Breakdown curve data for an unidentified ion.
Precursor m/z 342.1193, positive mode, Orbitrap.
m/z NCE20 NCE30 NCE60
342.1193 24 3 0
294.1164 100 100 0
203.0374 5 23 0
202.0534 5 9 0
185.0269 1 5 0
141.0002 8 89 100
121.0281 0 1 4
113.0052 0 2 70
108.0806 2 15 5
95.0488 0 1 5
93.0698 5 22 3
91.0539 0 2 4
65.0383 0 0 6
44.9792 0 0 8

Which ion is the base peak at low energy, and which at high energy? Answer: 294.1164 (C15H20NO3S+) and 141.0002 (C6H5O2S+), respectively.
adduct: [M+H]+
fragments: 294.1164 C15H20NO3S+; 141.0002 C6H5O2S+; 113.0052 C5H5OS+; 108.0806 C7H10N+; 93.0698 C7H9+
formula: C16H23NO3S2
smiles: c1ccc(S(=O)(=O)N2C3CCC2CC(SC)C3)c(OCC)c1
